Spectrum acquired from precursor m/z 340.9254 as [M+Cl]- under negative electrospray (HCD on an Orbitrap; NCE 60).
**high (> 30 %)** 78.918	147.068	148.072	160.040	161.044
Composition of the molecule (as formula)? C13H8BrClN2
Product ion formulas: 78.918 Br-
Q: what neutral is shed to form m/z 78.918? C13H8Cl2N2
Suggested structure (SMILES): Clc1ccc2nc(-c3cccc(Br)c3)[nH]c2c1
